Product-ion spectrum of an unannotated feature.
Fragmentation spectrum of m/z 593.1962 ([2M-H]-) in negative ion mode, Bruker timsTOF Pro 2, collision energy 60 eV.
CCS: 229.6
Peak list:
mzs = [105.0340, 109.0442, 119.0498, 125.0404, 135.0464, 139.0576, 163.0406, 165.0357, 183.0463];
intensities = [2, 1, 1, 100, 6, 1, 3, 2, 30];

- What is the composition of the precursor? C28H31F2N2O10-
- Major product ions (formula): 125.0404 C7H6FO-
- What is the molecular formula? C14H16FNO5
- Annotated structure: OC(=O)C1COCCN1C(=O)COc1cc(C)ccc1F
